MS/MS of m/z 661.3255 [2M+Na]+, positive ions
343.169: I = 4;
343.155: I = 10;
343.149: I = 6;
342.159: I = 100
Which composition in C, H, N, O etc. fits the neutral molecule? C20H21N3O
Instrument: Bruker timsTOF Pro 2
Energy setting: 20 eV
CCS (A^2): 257.0
